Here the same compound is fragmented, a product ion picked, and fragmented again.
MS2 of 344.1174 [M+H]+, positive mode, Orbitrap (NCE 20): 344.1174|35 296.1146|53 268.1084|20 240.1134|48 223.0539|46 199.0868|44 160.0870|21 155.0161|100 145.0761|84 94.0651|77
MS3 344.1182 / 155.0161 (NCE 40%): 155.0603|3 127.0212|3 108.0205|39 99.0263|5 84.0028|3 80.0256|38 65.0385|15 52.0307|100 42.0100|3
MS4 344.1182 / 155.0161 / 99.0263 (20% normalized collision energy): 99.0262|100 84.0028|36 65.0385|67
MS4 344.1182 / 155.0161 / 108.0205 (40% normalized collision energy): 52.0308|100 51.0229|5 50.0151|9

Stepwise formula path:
C16H18N5O2S+, minus C9H11N5 gives C7H7O2S+, minus C2O2 gives C5H7S+
C16H18N5O2S+, minus C9H11N5 gives C7H7O2S+, minus CH3S gives C6H4O2+
{"formula": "C16H17N5O2S", "smiles": "CSCc1ccc(C(=O)Nc2nnn(Cc3ccncc3)c2C)o1"}
